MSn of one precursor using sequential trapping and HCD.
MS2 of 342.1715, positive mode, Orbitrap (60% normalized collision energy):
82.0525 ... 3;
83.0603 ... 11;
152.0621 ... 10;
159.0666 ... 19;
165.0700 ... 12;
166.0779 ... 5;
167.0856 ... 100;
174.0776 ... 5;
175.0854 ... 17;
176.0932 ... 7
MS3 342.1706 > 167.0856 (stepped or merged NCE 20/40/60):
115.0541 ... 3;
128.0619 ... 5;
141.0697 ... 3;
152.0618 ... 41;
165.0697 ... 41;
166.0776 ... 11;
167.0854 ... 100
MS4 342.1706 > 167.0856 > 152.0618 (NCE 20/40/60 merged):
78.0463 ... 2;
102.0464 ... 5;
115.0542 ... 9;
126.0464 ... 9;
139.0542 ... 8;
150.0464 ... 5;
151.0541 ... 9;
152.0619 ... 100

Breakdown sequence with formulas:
C21H20N5+ -(C8H9N5)-> C13H11+ -(CH3)-> C12H8+
Q: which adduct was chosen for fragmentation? [M+H]+
Formula: C21H19N5
Report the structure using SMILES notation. Cc1nccn1-c1cc(NC(c2ccccc2)c2ccccc2)ncn1
